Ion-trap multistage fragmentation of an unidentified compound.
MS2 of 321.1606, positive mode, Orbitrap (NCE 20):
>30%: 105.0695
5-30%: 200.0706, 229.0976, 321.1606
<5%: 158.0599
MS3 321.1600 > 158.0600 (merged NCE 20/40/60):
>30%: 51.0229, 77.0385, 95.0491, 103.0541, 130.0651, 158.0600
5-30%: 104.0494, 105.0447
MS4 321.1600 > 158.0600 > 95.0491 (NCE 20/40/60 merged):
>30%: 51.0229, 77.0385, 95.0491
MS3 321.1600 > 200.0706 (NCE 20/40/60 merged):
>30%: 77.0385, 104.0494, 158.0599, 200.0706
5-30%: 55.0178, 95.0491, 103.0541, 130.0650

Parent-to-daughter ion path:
C20H21N2O2+ -(C10H13NO)-> C10H8NO+
C20H21N2O2+ -(C8H11N)-> C12H10NO2+
1. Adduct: [M+H]+
2. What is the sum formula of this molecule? C20H20N2O2
3. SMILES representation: n1occ(CCC(=O)NCc2ccccc2C)c1-c1ccccc1
4. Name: N-[(2-METHYLPHENYL)METHYL]-3-(3-PHENYL-1,2-OXAZOL-4-YL)PROPANAMIDE
